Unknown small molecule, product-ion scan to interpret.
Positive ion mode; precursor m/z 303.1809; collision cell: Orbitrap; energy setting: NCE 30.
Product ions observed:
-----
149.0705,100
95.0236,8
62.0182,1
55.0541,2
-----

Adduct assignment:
[M+H]+
Which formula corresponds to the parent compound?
C16H22N4O2
How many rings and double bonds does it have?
8
Any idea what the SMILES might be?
CN1CC2C(CCCN2C(=O)c2cnn(C3CCC3)c2)C1=O
